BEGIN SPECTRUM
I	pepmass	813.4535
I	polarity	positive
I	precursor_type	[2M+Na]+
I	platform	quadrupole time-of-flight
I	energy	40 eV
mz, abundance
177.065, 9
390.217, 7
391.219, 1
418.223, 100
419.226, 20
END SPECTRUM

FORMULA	C22H29N5O2
SMILES	CN(C)C(=O)Cn1cc(C(=O)N2CCCC3(CCCCc4ccccc43)C2)nn1
